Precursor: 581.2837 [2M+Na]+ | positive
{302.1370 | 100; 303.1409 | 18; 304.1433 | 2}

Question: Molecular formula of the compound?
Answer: C15H21NO4
Question: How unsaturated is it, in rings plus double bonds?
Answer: 6
Question: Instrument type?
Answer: Bruker timsTOF Pro 2
Question: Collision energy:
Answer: 40 eV
Question: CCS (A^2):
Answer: 233.1
